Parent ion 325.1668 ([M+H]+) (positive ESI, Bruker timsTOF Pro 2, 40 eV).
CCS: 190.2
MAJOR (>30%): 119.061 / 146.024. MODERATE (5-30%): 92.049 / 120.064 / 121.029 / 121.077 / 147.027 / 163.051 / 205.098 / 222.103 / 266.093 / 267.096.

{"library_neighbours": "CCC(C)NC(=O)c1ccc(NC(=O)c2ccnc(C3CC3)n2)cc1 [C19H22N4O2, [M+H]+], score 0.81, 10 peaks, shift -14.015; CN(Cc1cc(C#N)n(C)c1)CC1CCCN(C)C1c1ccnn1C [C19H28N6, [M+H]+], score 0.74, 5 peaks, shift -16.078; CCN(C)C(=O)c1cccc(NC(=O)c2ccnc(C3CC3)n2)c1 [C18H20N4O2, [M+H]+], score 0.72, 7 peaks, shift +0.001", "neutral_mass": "324.1586", "formula": "C18H20N4O2", "fragments": "266.093 C15H12N3O2+, 222.103 C14H12N3+, 205.098 C11H13N2O2+, 163.051 C8H7N2O2+, 146.024 C8H4NO2+, 121.077 C7H9N2+, 119.061 C7H7N2+, 92.049 C6H6N+", "groups": "amide; benzene ring; pyrimidine", "smiles": "CCCNC(=O)c1ccc(NC(=O)c2ccnc(C3CC3)n2)cc1"}
